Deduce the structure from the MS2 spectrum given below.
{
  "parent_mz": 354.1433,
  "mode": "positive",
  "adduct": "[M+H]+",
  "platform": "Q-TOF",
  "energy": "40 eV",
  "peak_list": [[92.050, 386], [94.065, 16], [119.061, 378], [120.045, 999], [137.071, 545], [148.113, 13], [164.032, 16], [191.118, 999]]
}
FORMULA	C17H18F3N3O2
SMILES	Cc1ncccc1C(=O)NC(C)(C)COc1ccc(C(F)(F)F)cn1
